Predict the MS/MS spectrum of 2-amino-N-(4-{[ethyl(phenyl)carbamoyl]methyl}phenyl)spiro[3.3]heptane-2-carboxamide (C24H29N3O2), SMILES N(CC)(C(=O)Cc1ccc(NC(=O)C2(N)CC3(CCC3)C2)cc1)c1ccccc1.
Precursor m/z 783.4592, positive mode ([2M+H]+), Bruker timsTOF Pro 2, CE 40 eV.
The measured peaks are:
SMALL PEAKS (up to 5%) at m/z 93.070 [C7H9+].
MID-SIZE PEAKS (5 to 30%) at m/z 110.097 [C7H12N+]; 374.223 [C24H28N3O+]; 375.207 [C24H27N2O2+].
BIG PEAKS (over 30%) at m/z 255.150 [C16H19N2O+]; 392.233 [C24H30N3O2+].
CCS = 287.0
